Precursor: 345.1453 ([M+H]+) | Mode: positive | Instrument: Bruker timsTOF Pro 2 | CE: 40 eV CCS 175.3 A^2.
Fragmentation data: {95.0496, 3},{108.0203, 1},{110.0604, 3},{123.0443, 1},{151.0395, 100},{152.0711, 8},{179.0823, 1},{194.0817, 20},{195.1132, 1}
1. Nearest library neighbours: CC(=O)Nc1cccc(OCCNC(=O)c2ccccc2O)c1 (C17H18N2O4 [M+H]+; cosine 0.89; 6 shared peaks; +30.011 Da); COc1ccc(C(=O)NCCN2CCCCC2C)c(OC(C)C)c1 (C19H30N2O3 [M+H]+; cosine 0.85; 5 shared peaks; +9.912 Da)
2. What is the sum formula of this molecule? C18H20N2O5
3. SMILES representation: COc1ccc(C(=O)NCCOc2cccc(NC(C)=O)c2)c(O)c1
